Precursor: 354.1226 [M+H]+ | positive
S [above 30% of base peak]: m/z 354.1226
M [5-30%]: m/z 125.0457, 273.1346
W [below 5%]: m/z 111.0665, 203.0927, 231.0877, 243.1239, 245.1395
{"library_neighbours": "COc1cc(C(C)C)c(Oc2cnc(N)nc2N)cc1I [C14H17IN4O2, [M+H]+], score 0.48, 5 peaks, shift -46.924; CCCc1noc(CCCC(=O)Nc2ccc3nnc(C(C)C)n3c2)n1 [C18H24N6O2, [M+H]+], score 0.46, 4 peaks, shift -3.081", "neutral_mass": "353.1158", "candidate_formulas": "C15H12FN9O (+1.2 ppm), C14H19N5O4S (-1.3 ppm), C18H11N9 (+4.5 ppm), C7H16F5N9S (-4.6 ppm); 41 CHNOPSFCl formulas within 5 ppm", "formula": "C14H19N5O4S", "smiles": "COc1cc(C(C)C)c(Oc2cnc(N)nc2N)cc1S(N)(=O)=O", "name": "Gefapixant", "instrument": "Orbitrap ID-X", "collision_energy": "NCE 20%"}
